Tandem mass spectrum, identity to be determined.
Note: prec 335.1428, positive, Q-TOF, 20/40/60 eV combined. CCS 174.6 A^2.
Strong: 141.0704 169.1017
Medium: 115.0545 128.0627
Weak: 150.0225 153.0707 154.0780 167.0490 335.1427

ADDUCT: [M+H]+
NEUTRAL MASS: 334.1351
PRECURSOR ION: C17H23N2O3S+
FRAGMENTS: 169.1017 C13H13+, 154.0780 C12H10+, 141.0704 C11H9+, 128.0627 C10H8+
FORMULA: C17H22N2O3S
SMILES: CC(Cc1ccc2ccccc2c1)NC(=O)CS(=O)(=O)N(C)C
